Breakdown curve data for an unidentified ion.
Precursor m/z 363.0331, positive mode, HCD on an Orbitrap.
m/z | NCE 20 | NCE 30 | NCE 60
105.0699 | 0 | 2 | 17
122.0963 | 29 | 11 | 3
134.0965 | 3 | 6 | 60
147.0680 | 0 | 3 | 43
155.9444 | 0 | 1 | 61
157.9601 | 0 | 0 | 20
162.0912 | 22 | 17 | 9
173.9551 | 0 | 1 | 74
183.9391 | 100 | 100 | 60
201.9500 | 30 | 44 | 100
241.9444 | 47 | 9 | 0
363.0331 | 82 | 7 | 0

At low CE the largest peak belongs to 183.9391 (C6H3BrNO+); by high CE, 201.9500 (C6H5BrNO2+) is largest.
Ionized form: [M+H]+
Interpreted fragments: 241.9444 C8H5BrNO3+, 201.9500 C6H5BrNO2+, 183.9391 C6H3BrNO+, 173.9551 C5H5BrNO+, 162.0912 C10H12NO+, 157.9601 C5H5BrN+, 155.9444 C5H3BrN+, 147.0680 C9H9NO+
Chemical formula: C16H15BrN2O3
Predicted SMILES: Cc1cccc(N(C)C(=O)COC(=O)c2cncc(Br)c2)c1
